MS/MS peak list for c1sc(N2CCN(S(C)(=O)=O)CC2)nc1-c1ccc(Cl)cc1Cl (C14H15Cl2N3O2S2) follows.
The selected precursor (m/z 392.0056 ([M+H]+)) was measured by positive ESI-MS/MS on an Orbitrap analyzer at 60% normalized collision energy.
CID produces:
68.0494 59 C4H6N+
97.0283 33
125.0232 199
126.0266 85
153.0545 159
154.0579 98
167.9796 84
171.9718 26
201.9405 109
202.9484 37
208.9934 30 C9H6ClN2S+
210.0012 31
229.9591 477 C9H6Cl2NS+
242.9668 66
243.9621 755
244.9699 784 C9H7Cl2N2S+
256.9699 999 C10H7Cl2N2S+
257.9775 107
268.9701 32 C11H7Cl2N2S+
270.9856 243 C11H9Cl2N2S+
